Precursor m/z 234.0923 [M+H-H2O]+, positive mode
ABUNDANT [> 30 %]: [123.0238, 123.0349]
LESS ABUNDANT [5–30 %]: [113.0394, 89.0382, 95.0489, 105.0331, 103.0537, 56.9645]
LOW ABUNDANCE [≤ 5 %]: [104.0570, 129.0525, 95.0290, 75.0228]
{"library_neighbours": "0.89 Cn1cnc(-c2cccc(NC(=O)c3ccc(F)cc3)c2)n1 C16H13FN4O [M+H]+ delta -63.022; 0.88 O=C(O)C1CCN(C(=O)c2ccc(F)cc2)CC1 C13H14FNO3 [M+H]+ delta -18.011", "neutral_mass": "251.0958", "candidate_formulas": "C13H14FNO3 (-0.7 ppm), C8H15ClFN5O (+2.7 ppm), C7H15FN5O2P (+3.4 ppm), C6H14FN7OS (-3.5 ppm), C16H13NO2 (+3.8 ppm); 9 CHNOPSFCl formulas within 5 ppm", "formula": "C13H14FNO3", "smiles": "O=C(O)C1CCCN(C(=O)c2ccccc2F)C1", "instrument": "Orbitrap ID-X", "collision_energy": "NCE 60%"}
